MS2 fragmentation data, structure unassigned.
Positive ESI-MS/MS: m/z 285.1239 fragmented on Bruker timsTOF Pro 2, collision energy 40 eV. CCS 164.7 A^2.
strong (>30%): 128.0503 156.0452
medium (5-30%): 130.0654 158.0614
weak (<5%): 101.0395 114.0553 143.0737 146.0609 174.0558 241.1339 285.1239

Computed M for [M+H]+: 285.1239 - 1.0073 = 284.1166
Got 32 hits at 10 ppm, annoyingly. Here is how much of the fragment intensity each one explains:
C7H18FN6O3P +1.5 ppm, 100%
C16H16N2O3 +1.9 ppm, 100%
C7H21N6O2PS -6.4 ppm, 99%
C9H13FN8O2 +7.3 ppm, 100%
Tied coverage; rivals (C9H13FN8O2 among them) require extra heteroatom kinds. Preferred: C16H16N2O3, +1.9 ppm, RDBE 10.
Fragment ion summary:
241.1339 C15H17N2O+, loss of carbon dioxide (CO2)
158.0614 C10H8NO+, loss of C6H9NO2
156.0452 C10H6NO+, loss of C6H11NO2
130.0654 C9H8N+, loss of C7H9NO3
128.0503 C9H6N+, loss of C7H11NO3
Rough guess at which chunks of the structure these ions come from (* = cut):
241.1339 *CC1CCCN1C(=O)c1cncc2ccccc12
158.0614 *C(=O)c1cncc2ccccc12
156.0452 *C(=O)c1cncc2ccccc12
130.0654 *c1cncc2ccccc12
Formula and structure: C16H16N2O3; O=C(O)CC1CCCN1C(=O)c1cncc2ccccc12
